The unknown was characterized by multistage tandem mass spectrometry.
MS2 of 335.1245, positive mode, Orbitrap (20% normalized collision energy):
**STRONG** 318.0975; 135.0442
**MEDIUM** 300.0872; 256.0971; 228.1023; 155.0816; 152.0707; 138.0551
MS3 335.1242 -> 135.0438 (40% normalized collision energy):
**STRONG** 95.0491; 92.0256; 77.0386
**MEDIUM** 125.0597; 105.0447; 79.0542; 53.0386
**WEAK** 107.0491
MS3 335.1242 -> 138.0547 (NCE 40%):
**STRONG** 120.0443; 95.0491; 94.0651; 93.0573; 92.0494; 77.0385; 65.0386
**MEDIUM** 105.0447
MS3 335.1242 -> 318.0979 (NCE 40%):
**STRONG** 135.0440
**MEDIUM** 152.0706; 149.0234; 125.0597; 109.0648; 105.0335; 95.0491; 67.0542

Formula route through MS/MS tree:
C16H19N2O6+ -(C8H12N2O4)-> C8H7O2+
C16H19N2O6+ -(C9H11NO4)-> C7H8NO2+
C16H19N2O6+ -(H3N)-> C16H16NO6+
Precursor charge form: [M+H]+
Anyone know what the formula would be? C16H18N2O6
Which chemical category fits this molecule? Carboxylic acids and derivatives / Amino acids, peptides, and analogues
Structure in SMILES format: COc1cccc(C(=O)NC2CC(N)(C(=O)O)C3C(C(=O)O)C23)c1
What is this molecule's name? (1S,2S,4S,5R,6S)-2-amino-4-((3-methoxybenzene-1-carbonyl)amino)bicyclo(3.1.0)hexane-2,6-dicarboxylic acid
